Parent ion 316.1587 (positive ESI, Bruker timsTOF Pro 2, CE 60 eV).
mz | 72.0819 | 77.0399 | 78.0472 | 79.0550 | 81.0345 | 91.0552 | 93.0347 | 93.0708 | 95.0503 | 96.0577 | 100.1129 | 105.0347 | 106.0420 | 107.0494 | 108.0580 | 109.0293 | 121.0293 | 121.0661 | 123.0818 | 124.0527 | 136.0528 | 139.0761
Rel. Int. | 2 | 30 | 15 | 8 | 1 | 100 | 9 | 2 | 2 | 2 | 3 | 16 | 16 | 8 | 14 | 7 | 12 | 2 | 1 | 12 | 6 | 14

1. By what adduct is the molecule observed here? [M+H]+
2. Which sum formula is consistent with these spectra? C15H25NO4S
3. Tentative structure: CCCN(CCC)S(=O)(=O)c1cc(OC)c(C)cc1OC
